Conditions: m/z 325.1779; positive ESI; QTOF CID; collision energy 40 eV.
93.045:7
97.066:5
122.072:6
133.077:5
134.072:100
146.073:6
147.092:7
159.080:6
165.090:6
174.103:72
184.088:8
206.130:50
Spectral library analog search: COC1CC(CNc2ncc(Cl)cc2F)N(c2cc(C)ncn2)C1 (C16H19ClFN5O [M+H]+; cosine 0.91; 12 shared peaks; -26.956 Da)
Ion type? [M+H]+
Exact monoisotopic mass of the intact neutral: 324.1699
Which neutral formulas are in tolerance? C9H22ClFN10 (+1.5 ppm), C16H33ClS2 (-1.8 ppm), C17H20N6O (+2.4 ppm), C11H22F2N6O3 (-4.7 ppm), C14H30ClN2O2P (-8.4 ppm); 35 CHNOPSFCl formulas within 10 ppm
Empirical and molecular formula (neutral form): C17H20N6O
Major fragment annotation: 206.130 C11H16N3O+; 174.103 C10H12N3+; 134.072 C7H8N3+
Write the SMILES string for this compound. COC1CC(CNc2ccc(C#N)nc2)N(c2cc(C)ncn2)C1
